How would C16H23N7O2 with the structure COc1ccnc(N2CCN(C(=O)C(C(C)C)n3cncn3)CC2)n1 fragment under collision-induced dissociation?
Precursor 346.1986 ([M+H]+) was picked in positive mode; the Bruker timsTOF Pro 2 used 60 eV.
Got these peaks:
ProductMz,Relative,label
152.0827,100,C7H10N3O+
109.0407,57,C5H5N2O+
178.0988,30,C9H12N3O+
179.0947,29,C8H11N4O+
83.0616,21,C4H7N2+
150.0670,18,C7H8N3O+
96.0453,11,C5H6NO+
95.0618,9,C5H7N2+
136.0512,8,C6H6N3O+
124.0881,8,C6H10N3+
221.1044,8,C10H13N4O2+
138.0671,8,C6H8N3O+
CCS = 174.7
